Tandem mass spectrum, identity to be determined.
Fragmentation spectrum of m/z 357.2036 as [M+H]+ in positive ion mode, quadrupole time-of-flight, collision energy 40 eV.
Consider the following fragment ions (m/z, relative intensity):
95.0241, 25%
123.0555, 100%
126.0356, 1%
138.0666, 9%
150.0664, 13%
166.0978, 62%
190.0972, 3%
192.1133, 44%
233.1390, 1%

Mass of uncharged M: 356.1961. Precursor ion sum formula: C18H25N6O2+. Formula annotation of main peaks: 192.1133 C10H14N3O+; 166.0978 C8H12N3O+; 123.0555 C6H7N2O+. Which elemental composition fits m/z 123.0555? C6H7N2O+. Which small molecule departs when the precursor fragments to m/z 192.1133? C8H11N3O. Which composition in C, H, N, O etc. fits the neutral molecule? C18H24N6O2. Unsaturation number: 10. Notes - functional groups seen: amide; morpholine; pyrrolidine; pyrazole; pyrimidine. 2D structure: CCn1cc(C(=O)N2CCOC(c3ccnc(N4CCCC4)n3)C2)cn1.
